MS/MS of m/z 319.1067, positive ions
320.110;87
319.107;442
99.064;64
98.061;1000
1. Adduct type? [M+H]+
2. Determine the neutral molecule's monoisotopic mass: 318.0991
3. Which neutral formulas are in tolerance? C14H14F4N2O2 (+0.9 ppm), C14H20ClFN2OS (+8.0 ppm), C18H19ClO3 (-9.0 ppm), C13H22Cl2F2O2 (+9.2 ppm); 67 CHNOPSFCl formulas within 10 ppm
4. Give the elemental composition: C14H14F4N2O2
5. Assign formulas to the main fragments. 98.061 C5H8NO+
6. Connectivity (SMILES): CN1C(=O)CCC1C(=O)Nc1cccc(C(F)C(F)(F)F)c1
7. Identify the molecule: 1-methyl-5-oxo-N-[3-(1,2,2,2-tetrafluoroethyl)phenyl]pyrrolidine-2-carboxamide
8. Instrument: Bruker timsTOF Pro 2
9. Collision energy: 20 eV
10. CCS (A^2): 174.1
